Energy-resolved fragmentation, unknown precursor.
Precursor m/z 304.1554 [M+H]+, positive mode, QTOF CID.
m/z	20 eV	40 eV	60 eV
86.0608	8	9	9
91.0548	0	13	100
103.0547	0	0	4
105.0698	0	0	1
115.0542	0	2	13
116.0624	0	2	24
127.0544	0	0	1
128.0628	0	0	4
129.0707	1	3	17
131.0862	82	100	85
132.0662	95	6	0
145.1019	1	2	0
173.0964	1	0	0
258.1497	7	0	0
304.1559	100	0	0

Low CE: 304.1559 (C17H22NO4+) most intense. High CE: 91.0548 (C7H7+) most intense.
Determine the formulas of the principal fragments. 132.0662 C5H10NO3+, 131.0862 C10H11+, 129.0707 C10H9+, 116.0624 C9H8+, 115.0542 C9H7+, 91.0548 C7H7+. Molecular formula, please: C17H21NO4. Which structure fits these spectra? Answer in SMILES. O=C(O)C1CN(C(=O)CC2CCCc3ccccc32)CCO1.
